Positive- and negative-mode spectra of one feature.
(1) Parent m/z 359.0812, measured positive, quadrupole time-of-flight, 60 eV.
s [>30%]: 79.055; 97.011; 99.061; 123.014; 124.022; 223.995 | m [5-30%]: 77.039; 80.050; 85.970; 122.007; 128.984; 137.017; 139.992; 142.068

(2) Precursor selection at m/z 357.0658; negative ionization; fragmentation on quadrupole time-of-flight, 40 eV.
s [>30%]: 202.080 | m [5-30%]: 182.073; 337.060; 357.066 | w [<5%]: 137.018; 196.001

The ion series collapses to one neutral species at 358.0739 from 359.0812 as [M+H]+; 358.0731 from 357.0658 as [M-H]-.
Question: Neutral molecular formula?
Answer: C14H16F2N4OS2
Question: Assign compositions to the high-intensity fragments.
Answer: from the [M+H]+ precursor, 223.995 C8H6N3OS2+, 139.992 C4H2N3OS+, 99.061 C6H8F+, 80.050 C5H6N+
Question: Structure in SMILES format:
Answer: Cc1ccsc1-c1nsc(NC(=O)N2CCCC(F)(F)CC2)n1
